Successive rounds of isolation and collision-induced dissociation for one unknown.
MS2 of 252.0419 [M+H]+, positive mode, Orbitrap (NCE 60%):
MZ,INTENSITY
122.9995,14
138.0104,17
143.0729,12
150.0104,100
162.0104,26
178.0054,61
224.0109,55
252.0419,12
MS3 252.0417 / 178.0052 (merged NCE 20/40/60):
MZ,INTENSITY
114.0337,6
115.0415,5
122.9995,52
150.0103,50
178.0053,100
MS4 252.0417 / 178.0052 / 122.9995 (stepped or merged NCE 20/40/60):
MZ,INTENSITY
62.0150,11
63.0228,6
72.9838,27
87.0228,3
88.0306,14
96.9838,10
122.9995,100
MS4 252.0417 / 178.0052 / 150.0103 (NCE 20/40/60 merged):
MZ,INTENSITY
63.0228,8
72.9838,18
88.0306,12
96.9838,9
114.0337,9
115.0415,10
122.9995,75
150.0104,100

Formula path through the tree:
C12H11ClNO3+, minus C3H6O2 gives C9H5ClNO+, minus C2HNO gives C7H4Cl+
C12H11ClNO3+, minus C3H6O2 gives C9H5ClNO+, minus CO gives C8H5ClN+
- Formula: C12H10ClNO3
- Molecular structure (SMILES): CCn1cc(C(=O)O)c(=O)c2cc(Cl)ccc21
